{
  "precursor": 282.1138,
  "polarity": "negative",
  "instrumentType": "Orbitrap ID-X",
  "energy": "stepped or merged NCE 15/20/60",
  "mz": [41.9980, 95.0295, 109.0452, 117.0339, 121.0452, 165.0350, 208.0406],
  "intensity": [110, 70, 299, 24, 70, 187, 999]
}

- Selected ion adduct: [M-H]-
- Deduce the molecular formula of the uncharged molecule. C14H18FNO4
- Inferred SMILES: CC(C)(C)OC(=O)NC(Cc1ccccc1F)C(=O)O
